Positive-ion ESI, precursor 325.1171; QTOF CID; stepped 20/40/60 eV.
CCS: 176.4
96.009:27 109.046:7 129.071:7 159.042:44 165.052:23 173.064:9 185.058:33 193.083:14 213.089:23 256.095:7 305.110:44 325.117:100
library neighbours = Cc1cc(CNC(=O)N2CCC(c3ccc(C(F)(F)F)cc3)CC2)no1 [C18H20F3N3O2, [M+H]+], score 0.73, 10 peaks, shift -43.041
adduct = [M+H]+
formula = C16H15F3N2O2
smiles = O=C(c1ccon1)N1CCC(c2ccc(C(F)(F)F)cc2)CC1
